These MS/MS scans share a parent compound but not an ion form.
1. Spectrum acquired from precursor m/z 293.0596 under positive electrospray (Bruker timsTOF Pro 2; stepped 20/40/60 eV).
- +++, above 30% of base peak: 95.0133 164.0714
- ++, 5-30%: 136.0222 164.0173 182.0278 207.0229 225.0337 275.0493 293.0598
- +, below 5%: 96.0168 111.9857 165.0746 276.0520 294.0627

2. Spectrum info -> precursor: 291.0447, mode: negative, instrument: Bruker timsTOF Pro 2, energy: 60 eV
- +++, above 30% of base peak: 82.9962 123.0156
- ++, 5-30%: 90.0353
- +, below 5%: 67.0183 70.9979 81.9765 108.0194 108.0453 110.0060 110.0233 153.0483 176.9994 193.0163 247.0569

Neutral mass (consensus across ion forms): 292.0523 from 293.0596 as [M+H]+; 292.0520 from 291.0447 as [M-H]-
What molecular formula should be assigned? C13H12N2O4S. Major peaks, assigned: from the [M+H]+ precursor, 275.0493 C13H11N2O3S+; 182.0278 C8H8NO2S+; 164.0714 C9H10NO2+; 164.0173 C8H6NOS+; 95.0133 C5H3O2+. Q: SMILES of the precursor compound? C1CCN(C(=O)c2ccco2)C1c1nc(C(=O)O)cs1.
